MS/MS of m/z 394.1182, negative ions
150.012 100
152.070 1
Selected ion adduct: [M+HCOO]-
Neutral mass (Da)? 349.1193
Possible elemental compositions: C17H20ClN3O3 (+1.9 ppm), C15H19N5O3S (-2.5 ppm), C14H27Cl2F2NS (-2.7 ppm), C20H16FN3O2 (-7.6 ppm), C14H21ClF5NO (-9.1 ppm); 81 CHNOPSFCl formulas within 10 ppm
Identify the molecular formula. C17H20ClN3O3
double_bond_equivalents: 9
Substructure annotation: amide; alcohol; benzene ring; indole; piperidine; aryl chloride
Which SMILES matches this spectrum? NC(=O)C1(O)CCCN(C(=O)CCn2ccc3cc(Cl)ccc32)C1
Instrument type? Bruker timsTOF Pro 2
Energy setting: 40 eV
Collision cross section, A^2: 191.2
